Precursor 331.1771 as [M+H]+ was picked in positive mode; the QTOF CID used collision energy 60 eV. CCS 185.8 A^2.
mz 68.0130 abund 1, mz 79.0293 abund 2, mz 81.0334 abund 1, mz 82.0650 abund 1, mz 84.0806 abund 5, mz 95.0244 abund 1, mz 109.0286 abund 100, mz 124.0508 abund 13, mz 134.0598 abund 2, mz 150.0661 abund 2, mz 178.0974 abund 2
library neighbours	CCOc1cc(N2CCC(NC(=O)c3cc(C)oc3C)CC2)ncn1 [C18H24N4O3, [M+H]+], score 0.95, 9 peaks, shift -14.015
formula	C17H22N4O3
smiles	CCOc1cc(N2CCC(NC(=O)c3ccoc3C)CC2)ncn1
